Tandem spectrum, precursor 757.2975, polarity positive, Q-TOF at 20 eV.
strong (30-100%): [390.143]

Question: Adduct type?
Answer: [2M+Na]+
Question: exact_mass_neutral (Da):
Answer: 367.1532
Question: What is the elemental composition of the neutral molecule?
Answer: C20H21N3O4
Question: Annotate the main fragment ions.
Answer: 390.143 C20H21N3NaO4+
